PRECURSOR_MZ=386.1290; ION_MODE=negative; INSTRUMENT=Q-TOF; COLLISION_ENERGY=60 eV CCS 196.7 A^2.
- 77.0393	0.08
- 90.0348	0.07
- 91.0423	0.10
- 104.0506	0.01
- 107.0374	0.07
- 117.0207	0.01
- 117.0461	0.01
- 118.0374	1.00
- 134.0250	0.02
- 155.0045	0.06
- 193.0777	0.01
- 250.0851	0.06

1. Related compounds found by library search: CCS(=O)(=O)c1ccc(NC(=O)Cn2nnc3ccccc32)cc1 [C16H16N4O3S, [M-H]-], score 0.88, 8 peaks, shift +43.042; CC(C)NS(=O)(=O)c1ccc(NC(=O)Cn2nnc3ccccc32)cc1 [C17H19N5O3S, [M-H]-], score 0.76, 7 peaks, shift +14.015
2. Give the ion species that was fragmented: [M-H]-
3. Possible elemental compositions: C18H21N5O3S (-0.6 ppm), C14H23ClN7O2P (+6.0 ppm), C10H17F4N9O3 (-7.2 ppm); 112 CHNOPSFCl formulas within 10 ppm
4. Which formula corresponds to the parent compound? C18H21N5O3S
5. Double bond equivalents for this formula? 11
6. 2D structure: CC(C)N(C)S(=O)(=O)c1ccc(NC(=O)Cn2nnc3ccccc32)cc1
